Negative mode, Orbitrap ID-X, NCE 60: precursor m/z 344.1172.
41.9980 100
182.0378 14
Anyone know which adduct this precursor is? [M-H]-. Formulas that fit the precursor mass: C18H20ClN3O2 (+0.2 ppm), C15H23NO6S (-0.4 ppm), C11H20ClN9S (-1.8 ppm), C15H21ClFN3O3 (-3.1 ppm), C16H19N5O2S (-4.3 ppm); 29 CHNOPSFCl formulas within 5 ppm. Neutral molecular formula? C18H20ClN3O2. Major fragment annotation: 182.0378 C9H9ClNO-; 41.9980 CNO-. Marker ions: 41.9980 = cyanate. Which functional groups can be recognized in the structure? amide, benzene ring, aryl chloride. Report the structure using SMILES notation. C(=O)(CCc1cccc(Cl)c1)NC1CCc2nn(C)c(=O)cc2C1.
